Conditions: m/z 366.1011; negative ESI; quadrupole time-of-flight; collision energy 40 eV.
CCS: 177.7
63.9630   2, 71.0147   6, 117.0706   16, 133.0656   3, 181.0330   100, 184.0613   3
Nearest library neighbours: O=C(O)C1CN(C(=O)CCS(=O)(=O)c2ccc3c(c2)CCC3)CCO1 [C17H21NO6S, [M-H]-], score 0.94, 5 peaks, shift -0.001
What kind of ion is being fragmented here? [M-H]-
Formulas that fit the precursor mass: C12H19ClF5N3O2 (-0.6 ppm), C17H21NO6S (-1.6 ppm), C13H23ClF4NO2P (-2.0 ppm), C18H17ClF3N3 (+5.6 ppm); 104 CHNOPSFCl formulas within 10 ppm
MolecularFormula: C17H21NO6S
Equivalents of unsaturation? 8
Connectivity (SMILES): O=C(O)C1COCCN1C(=O)CCS(=O)(=O)c1ccc2c(c1)CCC2
